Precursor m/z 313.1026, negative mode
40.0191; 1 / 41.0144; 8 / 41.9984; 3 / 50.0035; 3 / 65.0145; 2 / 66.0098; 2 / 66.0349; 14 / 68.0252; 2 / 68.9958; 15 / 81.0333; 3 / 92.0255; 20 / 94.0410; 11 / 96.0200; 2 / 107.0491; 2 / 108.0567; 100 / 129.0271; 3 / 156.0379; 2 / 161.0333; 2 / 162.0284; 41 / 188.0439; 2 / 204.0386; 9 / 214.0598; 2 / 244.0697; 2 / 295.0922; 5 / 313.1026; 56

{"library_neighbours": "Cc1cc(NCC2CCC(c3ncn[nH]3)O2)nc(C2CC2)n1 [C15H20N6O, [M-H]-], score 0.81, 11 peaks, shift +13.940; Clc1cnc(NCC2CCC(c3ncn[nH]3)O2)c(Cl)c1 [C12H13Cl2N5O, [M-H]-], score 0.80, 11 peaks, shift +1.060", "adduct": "[M-H]-", "formula": "C12H13F3N6O", "fragments": "295.0922 C12H10F3N6-; 204.0386 C7H5F3N3O-; 162.0284 C5H3F3N3-; 108.0567 C5H6N3-; 94.0410 C4H4N3-; 92.0255 C4H2N3-; 68.9958 CF3-; 66.0349 C4H4N-", "smiles": "FC(F)(F)c1ccnc(NCC2CCC(c3ncn[nH]3)O2)n1", "name": "N-{[(2R,5S)-5-(1H-1,2,4-triazol-5-yl)oxolan-2-yl]methyl}-4-(trifluoromethyl)pyrimidin-2-amine", "instrument": "Orbitrap ID-X, MSn scans merged into one pseudo-MS2", "collision_energy": "NCE 20/30/40/60 merged"}
